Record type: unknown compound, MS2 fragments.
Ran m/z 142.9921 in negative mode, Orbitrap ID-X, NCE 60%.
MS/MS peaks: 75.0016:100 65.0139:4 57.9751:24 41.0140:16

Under [M-H]-, neutral M equals 142.9921 + 1.0073 = 143.9994 Da.
Candidates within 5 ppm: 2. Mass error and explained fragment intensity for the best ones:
C4H4N2O2S +0.2 ppm, 100%
C3H6ClFO3 +3.0 ppm, 0%
With C4H4N2O2S, the peak at m/z 57.9751 becomes CNS-; with C3H6ClFO3 it stays unassigned.
Fragments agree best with C4H4N2O2S, which has 4 rings plus double bonds and a +0.2 ppm error.
Identify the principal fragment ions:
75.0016 CH3N2S-, loss of C3O2
65.0139 C3HN2-, loss of CH2O2S
57.9751 CNS-, loss of C3H3NO2
41.0140 CHN2-, loss of C3H2O2S
Cleaved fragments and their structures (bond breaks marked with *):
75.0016 *N=C(S)N*
Pretty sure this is 2-THIOBARBITURIC ACID, C4H4N2O2S, SMILES O=C1CC(=O)NC(S)=N1.
What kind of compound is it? Organoheterocyclic compounds / Diazines
